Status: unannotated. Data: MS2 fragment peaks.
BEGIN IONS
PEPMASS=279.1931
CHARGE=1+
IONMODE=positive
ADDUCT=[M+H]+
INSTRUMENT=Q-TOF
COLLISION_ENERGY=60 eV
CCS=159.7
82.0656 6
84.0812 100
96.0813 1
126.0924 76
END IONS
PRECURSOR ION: C13H23N6O+
FORMULA: C13H22N6O
GROUPS: amide, tertiary amine, pyrrolidine
SMILES: CC(=O)N(CC1CCCN1Cc1nnnn1C)C1CC1
NAME: N-cyclopropyl-N-({1-[(1-methyl-1H-1,2,3,4-tetrazol-5-yl)methyl]pyrrolidin-2-yl}methyl)acetamide
